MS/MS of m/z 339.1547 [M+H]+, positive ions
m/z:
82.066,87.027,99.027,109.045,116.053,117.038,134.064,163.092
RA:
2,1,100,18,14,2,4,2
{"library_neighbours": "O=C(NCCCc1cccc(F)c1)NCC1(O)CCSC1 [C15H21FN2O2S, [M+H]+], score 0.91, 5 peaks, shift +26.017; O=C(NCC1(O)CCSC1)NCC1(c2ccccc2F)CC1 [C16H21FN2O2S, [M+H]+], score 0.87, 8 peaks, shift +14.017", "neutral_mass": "338.1464", "candidate_formulas": "C15H28FO3PS (-1.9 ppm), C12H19ClN10 (-2.5 ppm), C17H23FN2O2S (+2.9 ppm), C12H24ClFN6S (+5.5 ppm), C11H23ClF4N4O (-6.6 ppm); 52 CHNOPSFCl formulas within 10 ppm", "formula": "C17H23FN2O2S", "precursor_ion": "C17H24FN2O2S+", "smiles": "c1(C2(CNC(=O)NCC3(O)CCSC3)CCC2)ccc(F)cc1", "instrument": "Bruker timsTOF Pro 2", "collision_energy": "40 eV", "ccs": "176.1"}
